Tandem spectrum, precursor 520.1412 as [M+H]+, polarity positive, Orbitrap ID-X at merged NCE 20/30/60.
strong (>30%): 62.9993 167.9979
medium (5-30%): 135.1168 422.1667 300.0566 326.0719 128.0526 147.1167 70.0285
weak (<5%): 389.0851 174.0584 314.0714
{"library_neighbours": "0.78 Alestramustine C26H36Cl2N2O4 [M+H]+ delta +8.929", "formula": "C23H32Cl2NO6P", "fragments": "422.1667 C23H30Cl2NO2+; 314.0714 C15H18Cl2NO2+; 167.9979 C5H8Cl2NO+; 147.1167 C11H15+; 135.1168 C10H15+; 70.0285 C3H4NO+; 62.9993 CH4OP+", "rdbe": "8", "class": "Lipids and lipid-like molecules > Steroids and steroid derivatives > Estrane steroids", "smiles": "CC12CCC3c4ccc(OC(=O)N(CCCl)CCCl)cc4CCC3C1CCC2OP(=O)(O)O", "name": "Estramustine phosphate"}
